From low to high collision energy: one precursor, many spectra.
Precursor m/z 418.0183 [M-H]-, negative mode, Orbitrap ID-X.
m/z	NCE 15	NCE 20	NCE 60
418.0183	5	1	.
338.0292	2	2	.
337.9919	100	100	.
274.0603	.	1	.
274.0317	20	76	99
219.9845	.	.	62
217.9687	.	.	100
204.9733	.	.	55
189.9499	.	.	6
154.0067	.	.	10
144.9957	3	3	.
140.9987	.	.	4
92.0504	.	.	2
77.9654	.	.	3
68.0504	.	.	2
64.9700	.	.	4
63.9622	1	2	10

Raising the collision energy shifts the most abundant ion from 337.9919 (C11H13ClNO5S2-) to 217.9687 (C7H5ClNO3S-).
Interpreted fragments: 337.9919 C11H13ClNO5S2-; 274.0317 C11H13ClNO3S-; 219.9845 C7H7ClNO3S-; 217.9687 C7H5ClNO3S-; 204.9733 C7H6ClO3S-. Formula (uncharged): C16H18ClNO6S2. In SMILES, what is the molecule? COc1ccc(S(=O)(=O)N2CCC(S(=O)(=O)Cc3ccco3)C2)cc1Cl.
